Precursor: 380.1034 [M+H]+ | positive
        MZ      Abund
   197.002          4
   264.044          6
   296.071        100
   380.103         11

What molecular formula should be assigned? C15H17N5O5S. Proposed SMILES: COC1CC(c2nc(C)no2)N(S(=O)(=O)c2cnc3onc(C)c3c2)C1. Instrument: Bruker timsTOF Pro 2. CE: 20 eV. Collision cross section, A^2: 183.1.
